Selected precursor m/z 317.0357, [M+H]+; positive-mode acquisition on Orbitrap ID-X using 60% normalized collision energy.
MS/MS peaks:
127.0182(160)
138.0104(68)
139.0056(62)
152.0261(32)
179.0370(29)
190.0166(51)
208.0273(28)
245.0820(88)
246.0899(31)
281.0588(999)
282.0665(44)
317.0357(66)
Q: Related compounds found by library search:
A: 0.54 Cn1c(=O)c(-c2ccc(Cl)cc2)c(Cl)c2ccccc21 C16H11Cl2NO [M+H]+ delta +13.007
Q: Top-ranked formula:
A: C15H10Cl2N4
Q: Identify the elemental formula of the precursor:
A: C15H11Cl2N4+
Q: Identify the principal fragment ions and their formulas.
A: 282.0665 C15H11ClN4+; 281.0588 C15H10ClN4+; 245.0820 C15H9N4+; 190.0166 C9H5ClN3+; 127.0182 C6H6ClN+
Q: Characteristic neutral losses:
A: Cl (a chlorine radical) to 282.0665; ClH (hydrogen chloride) to 281.0588
Q: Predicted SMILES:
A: Clc1cccc(Nc2nccc(-c3ccnc(Cl)c3)n2)c1
